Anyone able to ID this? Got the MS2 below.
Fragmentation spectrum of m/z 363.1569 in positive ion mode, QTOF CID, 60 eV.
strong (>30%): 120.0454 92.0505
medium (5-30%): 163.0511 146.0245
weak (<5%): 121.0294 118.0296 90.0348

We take [M+H]+, so the intact neutral weighs 363.1569 - 1.0073 = 362.1496 Da.
89 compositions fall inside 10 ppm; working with C19H18N6O2 (+1.4 ppm; RDBE 14).
Assigned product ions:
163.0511 C8H7N2O2+, loss of C11H12N4
146.0245 C8H4NO2+, loss of C11H15N5
120.0454 C7H6NO+, loss of C12H13N5O
92.0505 C6H6N+, loss of C13H13N5O2
90.0348 C6H4N+, loss of C13H15N5O2
Fragment-to-structure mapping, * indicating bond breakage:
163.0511 *C(=O)c1ccc(NC(N)=O)cc1
146.0245 *C(=O)Nc1ccc(C(*)=O)cc1
92.0505 *Nc1ccc(*)cc1
90.0348 *Nc1ccc(*)cc1
Output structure NC(=O)Nc1ccc(C(=O)N2CC(n3cc(-c4ccccc4)nn3)C2)cc1, formula C19H18N6O2.
